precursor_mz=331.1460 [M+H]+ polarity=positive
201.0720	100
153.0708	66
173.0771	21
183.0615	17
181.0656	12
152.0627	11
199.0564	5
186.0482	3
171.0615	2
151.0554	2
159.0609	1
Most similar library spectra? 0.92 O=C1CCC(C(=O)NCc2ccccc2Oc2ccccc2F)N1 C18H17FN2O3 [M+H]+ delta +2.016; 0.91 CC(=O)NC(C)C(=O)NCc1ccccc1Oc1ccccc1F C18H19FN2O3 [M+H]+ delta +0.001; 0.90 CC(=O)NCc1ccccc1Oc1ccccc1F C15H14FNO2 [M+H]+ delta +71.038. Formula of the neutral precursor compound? C18H19FN2O3. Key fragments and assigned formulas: 201.0720 C13H10FO+, 199.0564 C13H8FO+, 186.0482 C12H7FO+, 183.0615 C13H8F+, 173.0771 C12H10F+. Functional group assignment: amide; benzene ring; aryl fluoride. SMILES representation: CCC(=O)NCC(=O)NCc1ccccc1Oc1ccccc1F. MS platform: Bruker timsTOF Pro 2. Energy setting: 40 eV. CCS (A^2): 173.2.
